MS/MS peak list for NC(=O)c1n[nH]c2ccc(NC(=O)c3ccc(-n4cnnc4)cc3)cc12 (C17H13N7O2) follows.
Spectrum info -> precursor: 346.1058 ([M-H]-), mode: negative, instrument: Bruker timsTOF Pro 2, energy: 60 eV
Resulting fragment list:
| m/z | Intensität |
| ----- | ----- |
| 117.0452 | 100 |
| 158.0363 | 62 |
| 144.0566 | 41 |
| 116.0377 | 29 |
| 131.0485 | 25 |
| 68.0248 | 19 |
| 115.0293 | 9 |
| 142.0412 | 6 |
| 102.0338 | 5 |
| 132.0566 | 4 |
| 130.0302 | 3 |
| 204.0691 | 2 |
